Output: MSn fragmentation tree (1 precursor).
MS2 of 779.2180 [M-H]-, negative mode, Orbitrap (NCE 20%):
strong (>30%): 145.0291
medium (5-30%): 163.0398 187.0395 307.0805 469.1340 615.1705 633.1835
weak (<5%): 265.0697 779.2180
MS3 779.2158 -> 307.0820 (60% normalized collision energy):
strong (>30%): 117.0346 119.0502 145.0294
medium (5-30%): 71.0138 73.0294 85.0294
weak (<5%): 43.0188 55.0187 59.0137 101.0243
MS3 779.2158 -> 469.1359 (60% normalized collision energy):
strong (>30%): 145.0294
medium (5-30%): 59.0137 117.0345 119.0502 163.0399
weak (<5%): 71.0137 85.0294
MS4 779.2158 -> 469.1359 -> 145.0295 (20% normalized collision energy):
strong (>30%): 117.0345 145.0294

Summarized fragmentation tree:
C39H39O17- -(C24H24O10)-> C15H15O7-
C39H39O17- -(C18H14O5)-> C21H25O12- -(C12H20O10)-> C9H5O2-
1. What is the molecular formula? C39H40O17
2. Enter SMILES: O=C(C=Cc1ccc(O)cc1)OCC1OC(OC2(CO)OC(CO)C(OC(=O)C=Cc3ccc(O)cc3)C2O)C(OC(=O)C=Cc2ccc(O)cc2)C(O)C1O
3. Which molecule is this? Myricadenin A
